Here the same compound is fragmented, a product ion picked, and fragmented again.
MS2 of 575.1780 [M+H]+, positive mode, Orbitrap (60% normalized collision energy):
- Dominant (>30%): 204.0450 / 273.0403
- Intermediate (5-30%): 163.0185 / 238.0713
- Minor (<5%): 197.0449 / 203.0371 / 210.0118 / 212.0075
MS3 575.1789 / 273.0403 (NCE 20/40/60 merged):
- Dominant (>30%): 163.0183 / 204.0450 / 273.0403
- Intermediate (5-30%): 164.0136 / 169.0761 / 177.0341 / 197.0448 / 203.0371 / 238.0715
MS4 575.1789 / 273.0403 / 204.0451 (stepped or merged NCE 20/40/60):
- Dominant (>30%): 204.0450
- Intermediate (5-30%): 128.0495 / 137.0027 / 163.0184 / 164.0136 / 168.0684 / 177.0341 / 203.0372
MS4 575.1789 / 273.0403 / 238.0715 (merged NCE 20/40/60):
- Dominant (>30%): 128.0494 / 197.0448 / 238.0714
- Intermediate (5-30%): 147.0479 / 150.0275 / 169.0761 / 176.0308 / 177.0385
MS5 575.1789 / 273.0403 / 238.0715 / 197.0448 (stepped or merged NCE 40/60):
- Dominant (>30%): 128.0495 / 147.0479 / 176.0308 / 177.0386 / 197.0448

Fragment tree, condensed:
C27H27ClF3N6O3+, minus C15H18N4O3 gives C12H9ClF3N2+, minus CF3 gives C11H9ClN2+
C27H27ClF3N6O3+, minus C15H18N4O3 gives C12H9ClF3N2+, minus Cl gives C12H9F3N2+, minus C2H3N gives C10H6F3N+
FORMULA: C27H26ClF3N6O3
SMILES: CCOC(=O)C(N)Cc1ccc(-c2cc(OC(c3ccc(Cl)cc3-n3ccc(C)n3)C(F)(F)F)nc(N)n2)cc1
NAME: Telotristat ethyl
